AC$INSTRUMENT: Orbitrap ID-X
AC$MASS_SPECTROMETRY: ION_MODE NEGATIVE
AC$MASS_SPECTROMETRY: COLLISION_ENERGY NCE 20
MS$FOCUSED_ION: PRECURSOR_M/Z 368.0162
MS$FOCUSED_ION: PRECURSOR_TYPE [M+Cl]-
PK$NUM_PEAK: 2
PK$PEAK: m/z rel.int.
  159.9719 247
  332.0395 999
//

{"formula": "C13H17Cl2N3OS", "fragments": "332.0395 C13H16Cl2N3OS-, 159.9719 C6H4Cl2N-", "smiles": "S=C(NCCN1CCOCC1)Nc1ccc(Cl)c(Cl)c1"}
